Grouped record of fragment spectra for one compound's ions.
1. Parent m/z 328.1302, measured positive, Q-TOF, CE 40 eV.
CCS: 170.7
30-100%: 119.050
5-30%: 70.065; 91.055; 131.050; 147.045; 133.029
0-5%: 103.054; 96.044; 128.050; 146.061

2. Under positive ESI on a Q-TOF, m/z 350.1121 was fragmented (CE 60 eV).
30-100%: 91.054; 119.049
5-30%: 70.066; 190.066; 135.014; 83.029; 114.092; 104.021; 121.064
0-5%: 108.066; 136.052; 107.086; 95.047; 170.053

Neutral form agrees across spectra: 327.1229 from 328.1302 as [M+H]+; 327.1229 from 350.1121 as [M+Na]+.
Question: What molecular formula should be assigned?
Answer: C17H17N3O4
Question: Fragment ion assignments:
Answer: from the [M+Na]+ precursor, 119.049 C8H7O+, 114.092 C6H12NO+, 104.021 C3H3N3Na+, 91.054 C7H7+, 70.066 C4H8N+
Question: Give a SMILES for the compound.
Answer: Cc1nc(C2CCCN2C(=O)C2Cc3ccccc3C(=O)O2)no1
